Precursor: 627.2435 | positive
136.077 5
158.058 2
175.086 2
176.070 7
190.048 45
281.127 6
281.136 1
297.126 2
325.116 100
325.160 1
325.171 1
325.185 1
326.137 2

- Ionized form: [2M+Na]+
- what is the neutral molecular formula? C16H18N2O4
- Write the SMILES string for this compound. o1ccc2c1CCN(C(=O)c1cc[nH]c1C(C)C)C2C(=O)O
- Which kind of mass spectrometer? Bruker timsTOF Pro 2
- Energy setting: 20/40/60 eV combined
- CCS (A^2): 291.2
